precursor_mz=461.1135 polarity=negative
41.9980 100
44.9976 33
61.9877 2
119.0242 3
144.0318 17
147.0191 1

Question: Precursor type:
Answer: [M+HCOO]-
Question: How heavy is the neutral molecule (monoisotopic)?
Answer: 416.1154
Question: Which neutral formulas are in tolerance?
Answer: C19H20N4O5S (-0.3 ppm), C14H21ClN8O3S (+1.7 ppm), C20H22ClN4O2P (-3.8 ppm); 114 CHNOPSFCl formulas within 5 ppm
Question: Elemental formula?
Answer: C19H20N4O5S
Question: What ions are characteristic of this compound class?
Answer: 41.9980 = cyanate
Question: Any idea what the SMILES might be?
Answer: COc1ccccc1CNC(=O)c1nnc(-c2ccc(S(=O)(=O)N(C)C)cc2)o1
Question: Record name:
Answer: 5-[4-(DIMETHYLSULFAMOYL)PHENYL]-N-[(2-METHOXYPHENYL)METHYL]-1,3,4-OXADIAZOLE-2-CARBOXAMIDE
Question: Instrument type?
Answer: Orbitrap ID-X
Question: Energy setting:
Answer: NCE 60
